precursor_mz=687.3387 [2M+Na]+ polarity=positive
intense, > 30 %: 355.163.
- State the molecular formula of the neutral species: C18H24N2O4
- Ion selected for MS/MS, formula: C36H48N4NaO8+
- Peak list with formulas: 355.163 C18H24N2NaO4+
- Instrument: Bruker timsTOF Pro 2
- Collision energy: 60 eV
- Collision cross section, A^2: 244.0
